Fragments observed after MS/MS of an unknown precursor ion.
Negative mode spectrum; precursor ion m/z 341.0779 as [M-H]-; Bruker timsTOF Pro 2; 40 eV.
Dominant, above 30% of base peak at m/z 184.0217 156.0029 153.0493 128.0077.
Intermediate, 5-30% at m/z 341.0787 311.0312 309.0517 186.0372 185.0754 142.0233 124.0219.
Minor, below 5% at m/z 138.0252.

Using [M-H]-, the arithmetic 341.0779 + 1.0073 gives 342.0852 Da for M.
Accurate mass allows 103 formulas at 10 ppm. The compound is C15H16F2N2O3S (+0.6 ppm, 8 rings plus double bonds).
MS2 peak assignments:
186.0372 C8H6F2NO2-, loss of C7H9NOS
185.0754 C8H13N2OS-, loss of C7H2F2O2
184.0217 C8H4F2NO2-, loss of C7H11NOS
156.0029 C7H2F2O2-, loss of C8H13N2OS
153.0493 C7H9N2S-, loss of C8H6F2O3
142.0233 C7H4F2O-, loss of C8H11N2O2S
128.0077 C6H2F2O-, loss of C9H13N2O2S
Name: 3,5-difluoro-4-hydroxy-N-{[2-(1-methoxyethyl)-1,3-thiazol-4-yl]methyl}-N-methylbenzamide; Formula: C15H16F2N2O3S; SMILES: c1(O)c(F)cc(C(=O)N(C)Cc2csc(C(C)OC)n2)cc1F
